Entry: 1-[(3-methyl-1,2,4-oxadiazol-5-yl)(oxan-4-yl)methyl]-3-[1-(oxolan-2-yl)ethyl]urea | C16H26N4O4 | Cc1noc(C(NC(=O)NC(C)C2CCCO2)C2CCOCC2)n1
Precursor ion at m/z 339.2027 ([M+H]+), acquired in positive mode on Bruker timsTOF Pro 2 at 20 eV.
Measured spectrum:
- 97.066: 14% C6H9O+
- 99.081: 8% C6H11O+
- 114.092: 91% C6H12NO+
- 116.108: 24% C6H14NO+
- 142.087: 2% C7H12NO2+
- 198.124: 100% C9H16N3O2+
- 339.203: 19% C16H27N4O4+
Ion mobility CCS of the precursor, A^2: 180.7
